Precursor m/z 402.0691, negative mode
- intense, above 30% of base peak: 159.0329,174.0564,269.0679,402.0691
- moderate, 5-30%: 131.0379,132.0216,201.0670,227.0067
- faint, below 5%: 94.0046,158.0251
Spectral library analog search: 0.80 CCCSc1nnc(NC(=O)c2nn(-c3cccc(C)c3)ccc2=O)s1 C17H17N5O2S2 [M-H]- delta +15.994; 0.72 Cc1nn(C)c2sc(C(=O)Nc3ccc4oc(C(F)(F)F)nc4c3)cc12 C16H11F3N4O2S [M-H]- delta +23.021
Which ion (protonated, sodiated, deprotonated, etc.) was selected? [M-H]-
What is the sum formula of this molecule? C17H17N5O3S2
Best-matching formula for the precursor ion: C17H16N5O3S2-
Peak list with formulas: 201.0670 C11H9N2O2-
Candidate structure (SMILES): CCCSc1nnc(NC(=O)c2nn(-c3ccc(OC)cc3)ccc2=O)s1
Instrument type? Bruker timsTOF Pro 2
CE: 20/40/60 eV combined
Collision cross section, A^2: 210.0
